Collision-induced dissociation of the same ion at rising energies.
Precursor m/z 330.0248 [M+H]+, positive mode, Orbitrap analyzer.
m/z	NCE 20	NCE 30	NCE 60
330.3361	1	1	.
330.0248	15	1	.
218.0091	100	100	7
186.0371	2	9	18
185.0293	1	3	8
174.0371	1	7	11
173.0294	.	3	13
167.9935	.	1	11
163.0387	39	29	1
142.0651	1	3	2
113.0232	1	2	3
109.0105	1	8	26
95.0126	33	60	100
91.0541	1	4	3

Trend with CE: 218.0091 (C11H8NS2+) dominant early, 95.0126 (C5H3O2+) dominant late.
{"fragments": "218.0091 C11H8NS2+; 167.9935 C7H6NS2+; 163.0387 C9H7O3+; 95.0126 C5H3O2+", "formula": "C16H11NO3S2", "smiles": "O=C(OCC#CCSc1nc2ccccc2s1)c1ccco1"}
